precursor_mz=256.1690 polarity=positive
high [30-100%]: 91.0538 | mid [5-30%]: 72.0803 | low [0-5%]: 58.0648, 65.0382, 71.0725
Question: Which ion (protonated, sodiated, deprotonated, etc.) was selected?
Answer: [M]+
Question: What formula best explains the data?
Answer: C17H22NO+
Question: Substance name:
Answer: Bephenium
Question: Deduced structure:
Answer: c1ccccc1C[N+](C)(C)CCOc1ccccc1
Question: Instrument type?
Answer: Orbitrap ID-X
Question: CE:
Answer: NCE 60%
